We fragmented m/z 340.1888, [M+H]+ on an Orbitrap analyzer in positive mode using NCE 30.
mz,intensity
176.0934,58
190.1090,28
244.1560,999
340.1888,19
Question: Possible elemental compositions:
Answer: C16H34ClNS2 (-1.8 ppm), C17H21N7O (+2.3 ppm), C15H26N5O2P (-2.6 ppm), C13H26FN3O6 (+2.8 ppm), C16H31ClFNOS (+4.8 ppm); 17 CHNOPSFCl formulas within 5 ppm
Question: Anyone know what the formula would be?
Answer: C17H21N7O
Question: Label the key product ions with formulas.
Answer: 244.1560 C13H18N5+, 176.0934 C8H10N5+
Question: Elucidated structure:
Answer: Cc1nc(N2CCC(Cn3cnccc3=O)CC2)c2cnn(C)c2n1
